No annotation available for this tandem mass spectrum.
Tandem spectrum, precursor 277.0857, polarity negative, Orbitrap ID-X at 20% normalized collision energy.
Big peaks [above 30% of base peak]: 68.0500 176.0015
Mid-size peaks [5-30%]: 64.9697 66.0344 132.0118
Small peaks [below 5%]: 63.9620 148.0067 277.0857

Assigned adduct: [M-H]-. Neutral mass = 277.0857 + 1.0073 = 278.0930 Da.
With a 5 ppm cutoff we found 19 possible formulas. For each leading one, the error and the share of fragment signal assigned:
C11H11FN6O2 +0.8 ppm, 91%
C12H15N4O2P -1.0 ppm, 87%
C13H15ClN4O -1.7 ppm, 86%
C10H18N2O5S -2.4 ppm, 100%
C8H12F2N6O3 -3.3 ppm, 91%
m/z 64.9697 unexplained by C11H11FN6O2; explained by C10H18N2O5S as HO2S-.
Top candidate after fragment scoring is C10H18N2O5S at -2.4 ppm with RDBE 3.
Explained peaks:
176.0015 C5H6NO4S-, loss of C5H11NO
132.0118 C4H6NO2S-, loss of C6H11NO3
68.0500 C4H6N-, loss of C6H11NO5S
66.0344 C4H4N-, loss of C6H13NO5S
64.9697 HO2S-, loss of C10H16N2O3
Substructures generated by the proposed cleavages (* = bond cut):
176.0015 *S(=O)(=O)NC(CC=C)C(=O)O
132.0118 *C(CC=C)NS(*)(=O)=O
68.0500 *NC(*)CC=C
66.0344 *NC(*)CC=C
Conclusion: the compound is C=CCC(NS(=O)(=O)N1CCOC(C)C1)C(=O)O, formula C10H18N2O5S.
